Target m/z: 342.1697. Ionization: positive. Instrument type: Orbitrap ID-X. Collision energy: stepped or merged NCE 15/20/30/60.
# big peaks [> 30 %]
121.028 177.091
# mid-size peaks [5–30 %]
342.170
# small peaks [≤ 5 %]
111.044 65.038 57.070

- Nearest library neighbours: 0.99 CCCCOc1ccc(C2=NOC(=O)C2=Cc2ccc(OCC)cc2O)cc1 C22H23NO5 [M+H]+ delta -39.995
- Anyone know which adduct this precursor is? [M+H]+
- Suggest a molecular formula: C20H23NO4
- Degrees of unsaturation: 10
- Does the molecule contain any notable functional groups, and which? amide, benzene ring
- Elucidated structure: CCCCOc1ccc(C(=O)NCC2COc3ccccc3O2)cc1
- Which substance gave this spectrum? 4-butoxy-N-(2,3-dihydro-1,4-benzodioxin-2-ylmethyl)benzamide
